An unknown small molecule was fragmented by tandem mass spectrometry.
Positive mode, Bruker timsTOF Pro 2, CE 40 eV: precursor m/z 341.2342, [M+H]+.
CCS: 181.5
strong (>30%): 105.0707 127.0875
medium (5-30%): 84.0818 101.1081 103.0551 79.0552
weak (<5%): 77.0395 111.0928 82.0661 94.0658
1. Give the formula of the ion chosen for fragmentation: C20H29N4O+
2. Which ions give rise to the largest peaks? 127.0875 C6H11N2O+; 105.0707 C8H9+; 84.0818 C5H10N+
3. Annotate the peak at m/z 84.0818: C5H10N+
4. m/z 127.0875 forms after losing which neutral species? C14H18N2
5. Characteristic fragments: 84.0818 = tetrahydropyridinium (piperidine type); 77.0395 = phenyl
6. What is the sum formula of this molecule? C20H28N4O
7. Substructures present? tertiary amine; urea; benzene ring; piperidine
8. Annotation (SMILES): CC(c1ccccc1)N1CCC(NC(=O)NCCn2cccc2)CC1
